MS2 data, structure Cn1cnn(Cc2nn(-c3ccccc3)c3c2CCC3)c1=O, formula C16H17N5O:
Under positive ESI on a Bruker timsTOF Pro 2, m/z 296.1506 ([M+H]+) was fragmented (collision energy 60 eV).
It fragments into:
strong (>30%): 77.039 117.058 128.055 130.066 156.082 168.079 181.077
CCS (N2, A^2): 169.1
